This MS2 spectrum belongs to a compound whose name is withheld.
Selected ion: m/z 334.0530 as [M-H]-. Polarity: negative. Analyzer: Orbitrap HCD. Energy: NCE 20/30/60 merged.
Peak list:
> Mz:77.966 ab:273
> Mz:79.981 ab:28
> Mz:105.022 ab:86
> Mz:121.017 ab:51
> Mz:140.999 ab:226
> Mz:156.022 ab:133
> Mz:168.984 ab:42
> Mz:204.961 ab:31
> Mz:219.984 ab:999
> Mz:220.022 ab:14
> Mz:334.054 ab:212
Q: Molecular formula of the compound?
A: C13H18ClNO5S
Q: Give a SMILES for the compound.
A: COc1ccc(Cl)c(S(=O)(=O)NCC(C(=O)O)C(C)C)c1
